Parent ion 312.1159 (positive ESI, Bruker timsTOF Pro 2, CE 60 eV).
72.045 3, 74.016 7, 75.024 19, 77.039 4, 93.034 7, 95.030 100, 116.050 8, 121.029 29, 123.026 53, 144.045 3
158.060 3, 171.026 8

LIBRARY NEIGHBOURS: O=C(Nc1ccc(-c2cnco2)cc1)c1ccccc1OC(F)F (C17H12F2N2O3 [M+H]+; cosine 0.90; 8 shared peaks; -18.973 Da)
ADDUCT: [M+H]+
FORMULA: C14H15F2N3O3
FRAGMENTS: 171.026 C8H5F2O2+, 121.029 C7H5O2+, 95.030 C6H4F+, 93.034 C6H5O+
SMILES: COc1c(NC(=O)c2ccccc2OC(F)F)c(C)nn1C
NAME: 2-(difluoromethoxy)-N-(5-methoxy-1,3-dimethyl-1H-pyrazol-4-yl)benzamide
